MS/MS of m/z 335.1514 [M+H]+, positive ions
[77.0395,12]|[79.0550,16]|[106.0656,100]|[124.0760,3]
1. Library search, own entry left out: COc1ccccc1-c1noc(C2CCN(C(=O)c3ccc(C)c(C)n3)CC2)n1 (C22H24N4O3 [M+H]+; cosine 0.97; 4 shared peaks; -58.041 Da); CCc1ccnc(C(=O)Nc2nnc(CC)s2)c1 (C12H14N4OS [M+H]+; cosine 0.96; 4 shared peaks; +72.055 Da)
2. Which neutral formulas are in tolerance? C19H18N4O2 (+3.4 ppm), C10H24ClFN4O5 (+6.6 ppm), C9H22N10S2 (-8.7 ppm); 55 CHNOPSFCl formulas within 10 ppm
3. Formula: C19H18N4O2
4. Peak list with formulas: 106.0656 C7H8N+, 79.0550 C6H7+, 77.0395 C6H5+
5. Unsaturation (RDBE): 13
6. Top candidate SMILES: Cc1ccc(-c2nc(-c3ccc(C(=O)NC4CC4)cc3)no2)nc1C
7. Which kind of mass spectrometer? Bruker timsTOF Pro 2
8. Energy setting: 40 eV
9. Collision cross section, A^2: 193.4
